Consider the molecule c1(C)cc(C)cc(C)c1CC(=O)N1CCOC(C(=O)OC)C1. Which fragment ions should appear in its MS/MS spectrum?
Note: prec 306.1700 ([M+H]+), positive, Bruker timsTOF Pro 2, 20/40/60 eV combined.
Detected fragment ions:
> 30 %: 133.102 [C10H13+] 146.082 [C6H12NO3+] | 5–30 %: 86.060 [C4H8NO+] 91.055 [C7H7+] 105.070 [C8H9+] 306.170 [C17H24NO4+] | ≤ 5 %: 77.039 [C6H5+] 115.055 [C9H7+] 117.070 [C9H9+] 118.078 [C9H10+] 131.086 [C10H11+]
Ion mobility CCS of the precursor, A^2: 170.1
